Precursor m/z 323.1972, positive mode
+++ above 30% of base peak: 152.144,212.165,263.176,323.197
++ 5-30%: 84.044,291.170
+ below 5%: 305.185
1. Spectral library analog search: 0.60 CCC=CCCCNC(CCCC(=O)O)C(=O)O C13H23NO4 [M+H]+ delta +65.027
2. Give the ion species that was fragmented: [M+H]+
3. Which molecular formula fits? C17H26N2O4
4. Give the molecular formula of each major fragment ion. 291.170 C16H23N2O3+; 263.176 C15H23N2O2+; 212.165 C12H22NO2+; 152.144 C10H18N+; 84.044 C4H6NO+
5. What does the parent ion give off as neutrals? CH4O (methanol) to 291.170
6. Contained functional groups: ester; amide; lactam; methoxy; pyrrolidine
7. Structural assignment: C1CCCCC1C1CC(C(=O)OC)N(C(=O)C2CCC(=O)N2)C1
8. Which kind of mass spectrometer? Bruker timsTOF Pro 2
9. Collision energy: 20 eV
10. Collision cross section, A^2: 183.4
